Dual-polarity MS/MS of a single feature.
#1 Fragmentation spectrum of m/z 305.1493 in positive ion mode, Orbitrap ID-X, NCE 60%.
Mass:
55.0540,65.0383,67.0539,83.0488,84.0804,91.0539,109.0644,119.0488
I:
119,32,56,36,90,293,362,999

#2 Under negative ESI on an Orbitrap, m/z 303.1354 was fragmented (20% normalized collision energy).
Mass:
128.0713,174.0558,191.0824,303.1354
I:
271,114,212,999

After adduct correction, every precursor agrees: 304.1420 from 305.1493 as [M+H]+; 304.1427 from 303.1354 as [M-H]-.
FORMULA	C16H20N2O4
FRAGMENTS	from the [M+H]+ precursor, 119.0488 C8H7O+, 109.0644 C7H9O+, 91.0539 C7H7+, 84.0804 C5H10N+, 55.0540 C4H7+
SMILES	Cc1cccc(C(=O)NCC(=O)NCC2(C(=O)O)CCC2)c1
